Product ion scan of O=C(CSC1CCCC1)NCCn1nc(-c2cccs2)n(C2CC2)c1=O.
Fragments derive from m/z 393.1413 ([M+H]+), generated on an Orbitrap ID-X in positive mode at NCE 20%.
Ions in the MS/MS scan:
251.0963 = 100 = C11H15N4OS+
393.1418 = 41 = C18H25N4O2S2+
234.0699 = 35 = C11H12N3OS+
325.0792 = 31 = C13H17N4O2S2+
186.0950 = 11 = C9H16NOS+
118.0321 = 3 = C4H8NOS+
211.0652 = 2 = C8H11N4OS+
208.0542 = 2 = C9H10N3OS+
